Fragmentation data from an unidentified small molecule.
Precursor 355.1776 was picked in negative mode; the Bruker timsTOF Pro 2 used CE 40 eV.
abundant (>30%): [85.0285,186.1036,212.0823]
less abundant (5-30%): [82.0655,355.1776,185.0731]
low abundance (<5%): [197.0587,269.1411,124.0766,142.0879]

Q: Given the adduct [M-H]-, what is the neutral mass? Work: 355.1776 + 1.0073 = 356.1849 Da.
Elemental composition C19H24N4O3 (+0.1 ppm, RDBE 10), picked from 49 formulas within 10 ppm.
Main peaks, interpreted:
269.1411 C15H17N4O-, loss of C4H6O2
212.0823 C12H10N3O-, loss of C7H13NO2
186.1036 C11H12N3-, loss of C8H11NO3
185.0731 C11H9N2O-, loss of C8H14N2O2
124.0766 C7H10NO-, loss of C12H13N3O2
85.0285 C4H5O2-, loss of C15H18N4O
82.0655 C5H8N-, loss of C14H15N3O3
Cleaved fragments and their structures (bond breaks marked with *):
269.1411 *CCN(C*)C(=O)Nc1cc(C)nn1-c1ccc(C)cc1
212.0823 *C(=O)Nc1cc(C)nn1-c1ccc(C)cc1
186.1036 *Nc1cc(C)nn1-c1ccc(C)cc1
85.0285 *OC1(*)CCOC1
Hence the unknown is Cc1ccc(-n2nc(C)cc2NC(=O)N2CCOC3(CCOC3)C2)cc1, corresponding to C19H24N4O3.
